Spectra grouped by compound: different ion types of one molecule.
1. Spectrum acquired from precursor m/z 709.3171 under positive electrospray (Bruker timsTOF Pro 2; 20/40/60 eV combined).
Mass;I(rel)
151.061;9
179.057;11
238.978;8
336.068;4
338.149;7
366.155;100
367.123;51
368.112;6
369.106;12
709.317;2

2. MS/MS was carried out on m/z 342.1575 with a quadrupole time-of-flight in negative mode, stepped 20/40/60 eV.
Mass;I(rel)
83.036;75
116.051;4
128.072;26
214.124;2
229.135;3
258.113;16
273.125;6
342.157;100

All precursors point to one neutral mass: 343.1639 from 709.3171 as [2M+Na]+, 343.1648 from 342.1575 as [M-H]-.
FORMULA: C17H21N5O3
FRAGMENTS: from the [M-H]- precursor, 258.113 C15H16NO3-, 128.072 C6H10NO2-, 116.051 C8H6N-, 83.036 C2H3N4-
SMILES: Cc1nnnn1C(Cc1ccccc1)C(=O)N1CCCC(C(=O)O)C1
